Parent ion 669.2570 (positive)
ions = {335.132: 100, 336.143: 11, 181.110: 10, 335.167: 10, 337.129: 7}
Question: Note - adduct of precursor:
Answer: [2M+H]+
Question: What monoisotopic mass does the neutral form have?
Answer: 334.1241
Question: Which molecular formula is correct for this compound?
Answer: C16H16F2N4O2
Question: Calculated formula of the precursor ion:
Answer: C32H33F4N8O4+
Question: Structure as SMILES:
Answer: Nc1nc(O)cc(C2CCN(C(=O)Cc3cc(F)ccc3F)C2)n1
Question: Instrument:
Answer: Bruker timsTOF Pro 2
Question: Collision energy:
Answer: 40 eV
Question: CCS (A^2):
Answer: 231.6
